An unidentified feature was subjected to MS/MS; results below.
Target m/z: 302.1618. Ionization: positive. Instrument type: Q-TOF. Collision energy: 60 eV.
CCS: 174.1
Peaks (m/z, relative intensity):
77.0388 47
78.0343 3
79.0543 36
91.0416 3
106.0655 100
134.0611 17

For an [M+H]+ ion, the uncharged species has mass 302.1618 - 1.0073 = 301.1545 Da.
Formula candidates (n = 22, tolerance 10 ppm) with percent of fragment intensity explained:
C12H20FN5O3 -1.6 ppm, 100%
C15H19N5O2 +2.2 ppm, 100%
C13H24N3O3P -3.3 ppm, 100%
C10H20ClN9 +5.0 ppm, 100%
Coverage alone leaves C15H19N5O2 and C10H20ClN9 tied. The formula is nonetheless C15H19N5O2 (+2.2 ppm, RDBE 9).
Candidate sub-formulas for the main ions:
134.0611 C8H8NO+, loss of C7H12N4O
106.0655 C7H8N+, loss of C8H12N4O2
77.0388 C6H5+, loss of C9H15N5O2
Give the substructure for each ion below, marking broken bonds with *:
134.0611 *C(=O)c1ccc(C)nc1C
106.0655 *c1ccc(C)nc1C
The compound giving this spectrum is 2,6-dimethyl-N-{[(2S,3S)-2-(1H-1,2,4-triazol-5-yl)oxolan-3-yl]methyl}pyridine-3-carboxamide, C15H19N5O2, SMILES Cc1ccc(C(=O)NCC2CCOC2c2ncn[nH]2)c(C)n1.
